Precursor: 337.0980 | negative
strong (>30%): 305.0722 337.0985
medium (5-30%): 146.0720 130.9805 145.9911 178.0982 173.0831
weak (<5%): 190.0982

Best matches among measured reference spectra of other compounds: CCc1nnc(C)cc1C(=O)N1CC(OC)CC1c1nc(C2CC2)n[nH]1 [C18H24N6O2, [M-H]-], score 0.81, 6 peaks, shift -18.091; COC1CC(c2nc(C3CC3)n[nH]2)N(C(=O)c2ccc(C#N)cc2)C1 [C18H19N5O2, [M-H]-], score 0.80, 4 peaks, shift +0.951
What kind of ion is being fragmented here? [M-H]-
Candidate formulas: C14H18N4O4S (+1.2 ppm), C13H20ClFN2O5 (+2.4 ppm), C17H14F4N2O (+3.1 ppm), C11H22N4O4S2 (-8.8 ppm); 81 CHNOPSFCl formulas within 10 ppm
Assigned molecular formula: C14H18N4O4S
Peak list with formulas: 305.0722 C13H13N4O3S-; 178.0982 C9H12N3O-; 146.0720 C8H8N3-; 145.9911 C4H4NO3S-; 130.9805 C4H3O3S-
Which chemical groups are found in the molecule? methoxy; sulfonamide; pyrrolidine; furan
Molecular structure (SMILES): COC1CC(c2nc(C3CC3)n[nH]2)N(S(=O)(=O)c2ccco2)C1
Which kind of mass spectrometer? Bruker timsTOF Pro 2
CE: 20 eV
Collision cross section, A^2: 171.9
